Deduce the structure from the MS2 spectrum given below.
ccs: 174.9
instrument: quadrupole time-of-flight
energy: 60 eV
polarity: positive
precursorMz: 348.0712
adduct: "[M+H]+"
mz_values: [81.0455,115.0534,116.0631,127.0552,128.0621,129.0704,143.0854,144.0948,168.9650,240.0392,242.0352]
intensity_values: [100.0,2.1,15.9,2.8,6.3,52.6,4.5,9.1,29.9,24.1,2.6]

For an [M+H]+ ion, the uncharged species has mass 348.0712 - 1.0073 = 347.0639 Da.
The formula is C16H18BrN3O (+1.7 ppm, RDBE 9).
Key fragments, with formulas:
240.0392 C11H15BrN+, loss of C5H4N2O
168.9650 C7H6Br+, loss of C9H13N3O
129.0704 C10H9+, loss of C6H10BrN3O
116.0631 C9H8+, loss of C7H11BrN3O
81.0455 C4H5N2+, loss of C12H14BrNO
Fragments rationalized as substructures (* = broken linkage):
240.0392 *N1CCC(c2ccccc2Br)CC1
168.9650 *C(*)c1ccccc1Br
81.0455 *Cc1ccn[nH]1
The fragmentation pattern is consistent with C1CC(c2ccccc2Br)CCN1C(=O)Cc1ccn[nH]1, formula C16H18BrN3O.
